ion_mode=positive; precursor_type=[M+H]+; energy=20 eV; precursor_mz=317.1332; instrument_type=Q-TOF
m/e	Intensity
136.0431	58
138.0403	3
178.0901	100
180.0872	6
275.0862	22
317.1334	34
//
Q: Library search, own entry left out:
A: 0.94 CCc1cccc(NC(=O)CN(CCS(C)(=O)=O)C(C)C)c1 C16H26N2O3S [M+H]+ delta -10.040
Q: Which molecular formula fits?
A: C14H21FN2O3S
Q: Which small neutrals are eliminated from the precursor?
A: C3H6 (propene) to 275.0862
Q: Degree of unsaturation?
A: 5
Q: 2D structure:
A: CC(C)N(CCS(C)(=O)=O)CC(=O)Nc1ccc(F)cc1
